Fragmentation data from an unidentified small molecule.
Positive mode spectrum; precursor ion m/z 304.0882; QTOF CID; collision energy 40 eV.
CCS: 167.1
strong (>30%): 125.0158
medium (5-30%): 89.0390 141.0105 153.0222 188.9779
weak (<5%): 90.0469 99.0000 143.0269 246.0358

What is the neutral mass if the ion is [M+NH4]+? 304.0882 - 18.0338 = 286.0544 Da.
Elemental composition C12H15ClN2O2S (+0.3 ppm, RDBE 6), picked from 50 formulas within 10 ppm.
Top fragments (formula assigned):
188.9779 C7H6ClO2S+, loss of C5H13N3
125.0158 C7H6Cl+, loss of C5H13N3O2S; chlorobenzyl
89.0390 C7H5+, loss of C5H14ClN3O2S
Here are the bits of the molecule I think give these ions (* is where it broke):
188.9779 *S(=O)(=O)c1ccc(C)cc1Cl
125.0158 *c1ccc(C)cc1Cl
89.0390 *c1ccc(C)cc1*
Best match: CCC(CC#N)NS(=O)(=O)c1ccc(C)cc1Cl [C12H15ClN2O2S]
This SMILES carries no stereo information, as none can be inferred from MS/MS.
